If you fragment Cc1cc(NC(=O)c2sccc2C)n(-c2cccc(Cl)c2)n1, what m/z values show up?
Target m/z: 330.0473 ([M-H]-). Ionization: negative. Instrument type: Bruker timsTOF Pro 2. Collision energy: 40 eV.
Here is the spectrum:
Major (over 30%): [97.012]
Moderate (5 to 30%): [70.997 96.005 232.028]
Minor (up to 5%): [330.048]
